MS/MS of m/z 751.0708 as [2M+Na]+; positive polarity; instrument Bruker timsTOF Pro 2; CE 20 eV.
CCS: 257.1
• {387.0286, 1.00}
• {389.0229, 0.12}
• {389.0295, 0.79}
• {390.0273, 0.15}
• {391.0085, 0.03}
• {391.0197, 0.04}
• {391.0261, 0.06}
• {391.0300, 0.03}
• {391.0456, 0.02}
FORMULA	C14H18Cl2N2O3S
